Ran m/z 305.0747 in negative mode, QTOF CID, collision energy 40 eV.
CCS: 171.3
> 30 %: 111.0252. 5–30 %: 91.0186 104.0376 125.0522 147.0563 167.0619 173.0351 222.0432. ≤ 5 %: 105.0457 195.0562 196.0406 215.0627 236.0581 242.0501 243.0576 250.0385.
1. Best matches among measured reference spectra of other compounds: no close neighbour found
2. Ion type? [M-H]-
3. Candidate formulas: C15H12F2N2O3 (+1.2 ppm), C8H20FN2O5PS (+1.7 ppm), C12H19ClN2O3S (+4.9 ppm), C23H11F (-8.2 ppm), C14H20Cl2O3 (+9.9 ppm); 64 CHNOPSFCl formulas within 10 ppm
4. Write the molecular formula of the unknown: C15H12F2N2O3
5. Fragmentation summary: 147.0563 C8H7N2O-; 125.0522 C6H6FN2-; 111.0252 C6H4FO-
6. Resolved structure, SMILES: CC(=O)Nc1cc(NC(=O)c2ccc(O)cc2F)ccc1F
